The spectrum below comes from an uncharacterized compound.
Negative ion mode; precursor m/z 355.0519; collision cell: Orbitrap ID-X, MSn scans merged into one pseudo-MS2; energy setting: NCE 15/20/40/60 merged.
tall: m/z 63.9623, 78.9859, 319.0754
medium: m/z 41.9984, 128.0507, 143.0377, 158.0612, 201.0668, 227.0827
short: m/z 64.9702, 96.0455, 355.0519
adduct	[M+Cl]-
formula	C15H16N2O4S
smiles	COc1ccc2nccc(C(=O)NC3CCS(=O)(=O)C3)c2c1
